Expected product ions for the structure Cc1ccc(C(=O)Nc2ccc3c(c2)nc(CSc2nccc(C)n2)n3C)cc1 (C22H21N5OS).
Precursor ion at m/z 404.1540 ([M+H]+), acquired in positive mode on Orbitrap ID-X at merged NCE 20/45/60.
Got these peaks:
91.0539 <32>
109.0644 <20>
119.0488 <1000>
133.0757 <38>
160.0867 <27>
161.0707 <113>
250.1336 <50>
252.1241 <37>
264.1128 <24>
278.1289 <776>
371.1735 <224>
404.1538 <959>
